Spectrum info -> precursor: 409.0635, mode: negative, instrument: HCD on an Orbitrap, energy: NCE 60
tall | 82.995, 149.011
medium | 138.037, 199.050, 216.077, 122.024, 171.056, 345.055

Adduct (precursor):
[M+Cl]-
Formula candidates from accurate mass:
C9H17F6N4O3P (-0.4 ppm), C18H18N2O5S (+1.2 ppm), C13H16ClF5N4O (+2.2 ppm), C19H20ClN2O2P (-2.7 ppm), C12H21Cl2F5N2O (-2.7 ppm); 70 CHNOPSFCl formulas within 5 ppm
Formula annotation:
C18H18N2O5S
Give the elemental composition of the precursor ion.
C18H18ClN2O5S-
Annotated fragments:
345.055 C16H13N2O5S-, 171.056 C10H7N2O-, 82.995 C4H3S-
2D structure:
O=C(Nc1ccc2c(c1)OCCO2)C1COCC(=O)N1Cc1cccs1
